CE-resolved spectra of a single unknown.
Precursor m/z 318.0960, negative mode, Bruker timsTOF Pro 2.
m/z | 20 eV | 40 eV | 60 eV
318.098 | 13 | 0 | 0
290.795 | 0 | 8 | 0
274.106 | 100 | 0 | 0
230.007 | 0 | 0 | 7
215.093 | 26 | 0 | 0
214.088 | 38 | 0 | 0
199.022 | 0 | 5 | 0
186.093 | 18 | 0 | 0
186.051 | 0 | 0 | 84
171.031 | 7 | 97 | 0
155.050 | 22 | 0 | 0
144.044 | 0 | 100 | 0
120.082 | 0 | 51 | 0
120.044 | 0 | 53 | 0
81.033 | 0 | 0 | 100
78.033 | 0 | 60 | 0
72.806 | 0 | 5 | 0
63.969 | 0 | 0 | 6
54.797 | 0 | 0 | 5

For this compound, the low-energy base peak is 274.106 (C13H15F3NO2-) and the high-energy base peak is 81.033 (C5H5O-).
Which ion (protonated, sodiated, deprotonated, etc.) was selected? [M-H]-
For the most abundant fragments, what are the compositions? 274.106 C13H15F3NO2-, 215.093 C11H12F3N-, 214.088 C13H12NO2-, 144.044 C9H6NO-, 120.082 C8H10N-, 120.044 C7H6NO-, 81.033 C5H5O-, 78.033 C5H4N-
Which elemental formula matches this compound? C14H16F3NO4
Structure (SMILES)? CC(C)c1ccoc1C(=O)N1CCC(C(=O)O)(C(F)(F)F)C1
